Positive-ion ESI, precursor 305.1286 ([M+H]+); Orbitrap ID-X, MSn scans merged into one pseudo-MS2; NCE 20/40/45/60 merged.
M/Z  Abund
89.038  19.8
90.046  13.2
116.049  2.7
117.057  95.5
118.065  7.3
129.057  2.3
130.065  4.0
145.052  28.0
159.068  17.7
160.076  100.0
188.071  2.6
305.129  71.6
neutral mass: 304.1212
formula: C19H16N2O2
precursor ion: C19H17N2O2+
smiles: N1(C(=O)c2ccnc3ccc(OC)cc23)Cc2ccccc2C1
